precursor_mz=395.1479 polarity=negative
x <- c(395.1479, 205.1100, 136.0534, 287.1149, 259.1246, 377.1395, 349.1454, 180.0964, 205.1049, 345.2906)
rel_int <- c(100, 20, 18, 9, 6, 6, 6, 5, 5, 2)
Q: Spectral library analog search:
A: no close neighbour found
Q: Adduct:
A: [M-H]-
Q: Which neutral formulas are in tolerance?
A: C19H20N6O4 (+1.4 ppm), C21H27Cl2FN2 (+4.1 ppm), C13H29N6O2PS2 (+5.2 ppm); 130 CHNOPSFCl formulas within 10 ppm
Q: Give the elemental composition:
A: C19H20N6O4
Q: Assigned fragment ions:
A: 377.1395 C19H17N6O3-, 349.1454 C18H17N6O2-, 205.1100 C10H13N4O-, 136.0534 C6H6N3O-
Q: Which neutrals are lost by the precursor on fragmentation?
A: H2O (water) to 377.1395
Q: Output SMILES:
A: NC(=O)c1cccnc1N1CCN(C(=O)CCc2nc(-c3ccoc3)no2)CC1
Q: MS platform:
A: Bruker timsTOF Pro 2
Q: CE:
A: 20 eV
Q: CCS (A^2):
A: 196.8
